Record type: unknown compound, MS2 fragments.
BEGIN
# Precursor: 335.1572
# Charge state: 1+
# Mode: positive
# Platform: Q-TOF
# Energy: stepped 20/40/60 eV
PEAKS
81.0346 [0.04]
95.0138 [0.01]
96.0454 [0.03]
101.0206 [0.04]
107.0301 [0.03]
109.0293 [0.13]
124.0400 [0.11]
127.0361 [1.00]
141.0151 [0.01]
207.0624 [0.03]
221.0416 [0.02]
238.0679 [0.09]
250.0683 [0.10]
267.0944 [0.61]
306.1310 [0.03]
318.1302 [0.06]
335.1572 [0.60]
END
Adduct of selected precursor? [M+H]+. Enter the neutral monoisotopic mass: 334.1493. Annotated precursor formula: C18H21F2N2O2+. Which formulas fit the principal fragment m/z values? 267.0944 C13H13F2N2O2+, 250.0683 C13H10F2NO2+, 127.0361 C7H5F2+, 124.0400 C6H6NO2+, 109.0293 C6H5O2+. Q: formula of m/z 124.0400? C6H6NO2+. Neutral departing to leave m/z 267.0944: C5H8. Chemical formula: C18H20F2N2O2. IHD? 9. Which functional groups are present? amide, primary amine, benzene ring, furan, aryl fluoride. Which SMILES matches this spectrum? C1CCC(N(Cc2cc(F)ccc2F)C(=O)c2coc(CN)c2)C1.
